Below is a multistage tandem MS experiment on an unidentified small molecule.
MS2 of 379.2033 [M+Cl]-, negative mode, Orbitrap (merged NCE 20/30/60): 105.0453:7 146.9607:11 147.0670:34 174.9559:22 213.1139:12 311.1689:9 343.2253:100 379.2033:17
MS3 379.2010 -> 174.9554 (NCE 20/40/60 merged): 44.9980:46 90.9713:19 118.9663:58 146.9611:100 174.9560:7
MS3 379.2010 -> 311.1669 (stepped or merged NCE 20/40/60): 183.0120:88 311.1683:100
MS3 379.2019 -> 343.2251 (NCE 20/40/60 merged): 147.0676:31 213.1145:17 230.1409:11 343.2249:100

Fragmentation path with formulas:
C18H28ClN6O- -(ClH)-> C18H27N6O-
Formula: C18H28N6O
Smiles: CCN(CC)CC(=O)NCC1CC(Nc2ncnc3cc(C)[nH]c23)C1
